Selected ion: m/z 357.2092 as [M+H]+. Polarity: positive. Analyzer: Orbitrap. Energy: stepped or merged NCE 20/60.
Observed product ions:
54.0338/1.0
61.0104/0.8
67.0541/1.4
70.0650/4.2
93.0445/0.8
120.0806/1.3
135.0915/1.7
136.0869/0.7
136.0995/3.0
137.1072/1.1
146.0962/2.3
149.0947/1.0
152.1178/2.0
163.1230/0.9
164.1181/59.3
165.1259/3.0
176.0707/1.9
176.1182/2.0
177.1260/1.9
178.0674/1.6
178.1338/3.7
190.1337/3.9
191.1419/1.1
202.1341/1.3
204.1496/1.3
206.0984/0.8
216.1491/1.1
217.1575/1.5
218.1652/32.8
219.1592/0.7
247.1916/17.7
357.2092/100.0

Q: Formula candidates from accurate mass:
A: C22H29ClN2 (0.0 ppm), C11H28N6O7 (-0.1 ppm), C12H27ClF2N8 (+1.1 ppm), C17H26F2N4O2 (-1.3 ppm), C16H33FO5S (-3.8 ppm); 21 CHNOPSFCl formulas within 5 ppm
Q: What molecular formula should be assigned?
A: C17H26F2N4O2
Q: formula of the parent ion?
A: C17H27F2N4O2+
Q: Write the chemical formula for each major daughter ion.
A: 247.1916 C14H23N4+; 218.1652 C13H20N3+; 190.1337 C11H16N3+; 178.1338 C10H16N3+; 165.1259 C9H15N3+; 164.1181 C9H14N3+; 70.0650 C4H8N+
Q: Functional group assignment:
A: amide, piperidine, pyrimidine
Q: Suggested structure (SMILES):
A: Cc1cc(N2CCC(N(C)C(=O)COC(F)F)CC2)nc(C(C)C)n1
